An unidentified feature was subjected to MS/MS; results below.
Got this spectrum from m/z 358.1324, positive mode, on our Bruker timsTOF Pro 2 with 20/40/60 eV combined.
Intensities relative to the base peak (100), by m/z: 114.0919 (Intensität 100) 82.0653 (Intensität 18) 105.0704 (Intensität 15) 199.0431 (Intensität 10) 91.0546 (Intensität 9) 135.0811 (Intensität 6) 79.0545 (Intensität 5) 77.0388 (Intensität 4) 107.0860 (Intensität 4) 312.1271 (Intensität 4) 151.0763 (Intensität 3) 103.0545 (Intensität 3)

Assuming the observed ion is [M+H]+, M is 358.1324 - 1.0073 = 357.1251 Da.
formula_candidates=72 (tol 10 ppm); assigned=C16H23NO6S; error=+1.4 ppm; rdbe=6
Can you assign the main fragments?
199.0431 C9H11O3S+, loss of C7H13NO3
135.0811 C9H11O+, loss of C7H13NO5S
114.0919 C6H12NO+, loss of C10H12O5S
105.0704 C8H9+, loss of C8H15NO6S
91.0546 C7H7+, loss of C9H17NO6S
82.0653 C5H8N+, loss of C11H16O6S
79.0545 C6H7+, loss of C10H17NO6S
Pretty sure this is COCC1(C(=O)O)CCCN1S(=O)(=O)c1ccc(OC)c(C)c1C - formula checks out as C16H23NO6S.
